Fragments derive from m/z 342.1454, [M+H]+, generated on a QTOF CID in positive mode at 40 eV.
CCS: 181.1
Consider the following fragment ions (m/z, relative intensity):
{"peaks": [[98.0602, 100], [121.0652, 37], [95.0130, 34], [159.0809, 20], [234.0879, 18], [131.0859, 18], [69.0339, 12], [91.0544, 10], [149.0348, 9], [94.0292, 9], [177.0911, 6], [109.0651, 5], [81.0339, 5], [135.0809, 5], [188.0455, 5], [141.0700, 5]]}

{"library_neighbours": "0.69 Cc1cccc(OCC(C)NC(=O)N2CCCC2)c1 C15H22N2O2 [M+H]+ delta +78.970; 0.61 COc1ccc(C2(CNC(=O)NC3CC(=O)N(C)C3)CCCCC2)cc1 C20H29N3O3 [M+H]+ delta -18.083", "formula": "C18H19N3O4", "precursor_ion": "C18H20N3O4+", "name": "N-{[5-(furan-2-yl)-1,2,4-oxadiazol-3-yl]methyl}-4-(2-methylphenoxy)butanamide", "smiles": "Cc1ccccc1OCCCC(=O)NCc1noc(-c2ccco2)n1"}
